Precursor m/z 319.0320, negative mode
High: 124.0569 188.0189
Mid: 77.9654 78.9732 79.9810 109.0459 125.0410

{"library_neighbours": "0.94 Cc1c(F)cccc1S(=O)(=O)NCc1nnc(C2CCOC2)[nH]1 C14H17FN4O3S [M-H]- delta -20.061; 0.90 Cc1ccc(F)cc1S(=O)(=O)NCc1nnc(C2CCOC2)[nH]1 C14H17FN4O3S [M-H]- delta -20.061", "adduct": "[M+Cl]-", "candidate_formulas": "C23H8 (0.0 ppm), C8H12N8S2 (-0.1 ppm), C12H13FN2O3S (-1.7 ppm), C9H11F3N2O5 (+2.1 ppm), C15H12N2O2S (+2.3 ppm); 23 CHNOPSFCl formulas within 5 ppm", "formula": "C12H13FN2O3S", "smiles": "Cc1c(F)cccc1S(=O)(=O)NCCc1cnoc1", "instrument": "Orbitrap ID-X", "collision_energy": "NCE 60"}
